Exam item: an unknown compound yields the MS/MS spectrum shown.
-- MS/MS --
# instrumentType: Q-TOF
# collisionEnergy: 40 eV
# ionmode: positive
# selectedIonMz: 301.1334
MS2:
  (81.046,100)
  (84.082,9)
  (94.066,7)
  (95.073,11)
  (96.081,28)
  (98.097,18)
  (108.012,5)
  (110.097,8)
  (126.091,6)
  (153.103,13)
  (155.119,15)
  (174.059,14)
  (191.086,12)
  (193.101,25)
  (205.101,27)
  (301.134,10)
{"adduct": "[M+H]+", "formula": "C12H20N4O3S", "smiles": "CS(=O)(=O)NCC1CCCN(C(=O)Cn2cccn2)C1"}
